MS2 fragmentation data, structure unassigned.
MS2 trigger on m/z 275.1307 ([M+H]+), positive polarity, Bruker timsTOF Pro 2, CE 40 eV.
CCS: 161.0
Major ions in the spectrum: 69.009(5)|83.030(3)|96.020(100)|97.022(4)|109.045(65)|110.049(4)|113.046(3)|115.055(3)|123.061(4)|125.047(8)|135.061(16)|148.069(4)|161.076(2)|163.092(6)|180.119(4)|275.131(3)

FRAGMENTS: 135.061 C9H8F+; 109.045 C7H6F+; 96.020 C3H2N3O+
DIAGNOSTIC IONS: 109.045 = fluorobenzyl
FORMULA: C14H15FN4O
NAME: 3-{3-[(4-fluorophenyl)methyl]pyrrolidine-1-carbonyl}-1H-1,2,4-triazole
SMILES: O=C(c1nc[nH]n1)N1CCC(Cc2ccc(F)cc2)C1
